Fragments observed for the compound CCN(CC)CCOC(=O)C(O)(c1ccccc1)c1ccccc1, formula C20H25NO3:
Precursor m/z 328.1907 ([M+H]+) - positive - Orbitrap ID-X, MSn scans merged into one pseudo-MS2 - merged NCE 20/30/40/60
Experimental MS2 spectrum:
strong (>30%): 44.0494 [C2H6N+] 100.1119 [C6H14N+] 105.0333 [C7H5O+] 118.1225 [C6H16NO+] 165.0699 [C13H9+] 167.0853 [C13H11+]
medium (5-30%): 72.0806 [C4H10N+] 95.0490 123.0240 239.1063 [C16H15O2+] 310.1798 [C20H24NO2+] 328.1900 [C20H26NO3+]
